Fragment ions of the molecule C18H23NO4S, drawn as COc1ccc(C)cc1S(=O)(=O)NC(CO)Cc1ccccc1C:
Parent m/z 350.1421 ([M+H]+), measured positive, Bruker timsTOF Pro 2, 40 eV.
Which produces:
77.0394 185 C6H5+
79.0551 42 C6H7+
91.0549 881 C7H7+
93.0705 259 C7H9+
103.0547 56 C8H7+
105.0704 999 C8H9+
109.0654 59 C7H9O+
115.0546 20 C9H7+
116.0621 42 C9H8+
119.0862 45 C9H11+
121.0651 50 C8H9O+
129.0707 25 C10H9+
131.0860 543 C10H11+
137.0604 119
185.0272 202 C8H9O3S+
